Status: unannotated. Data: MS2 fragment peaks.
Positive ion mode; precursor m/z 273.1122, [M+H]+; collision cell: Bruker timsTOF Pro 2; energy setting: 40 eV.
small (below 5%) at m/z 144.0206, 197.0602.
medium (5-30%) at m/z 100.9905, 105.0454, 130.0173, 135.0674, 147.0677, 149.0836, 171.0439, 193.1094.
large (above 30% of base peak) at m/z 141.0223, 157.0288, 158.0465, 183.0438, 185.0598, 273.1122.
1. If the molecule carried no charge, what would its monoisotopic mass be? 272.1040
2. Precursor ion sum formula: C11H18ClN4O2+
3. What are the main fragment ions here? 185.0598 C7H10ClN4+; 183.0438 C7H8ClN4+; 130.0173 C4H5ClN3+
4. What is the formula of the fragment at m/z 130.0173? C4H5ClN3+
5. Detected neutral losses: C4H8O2 (C4H8O2) to 185.0598
6. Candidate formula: C11H17ClN4O2
7. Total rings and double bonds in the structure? 5
8. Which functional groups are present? methoxy; aniline nitrogen; morpholine; pyrimidine; aryl chloride
9. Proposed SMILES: COCC1CN(c2ncnc(N)c2Cl)CC(C)O1
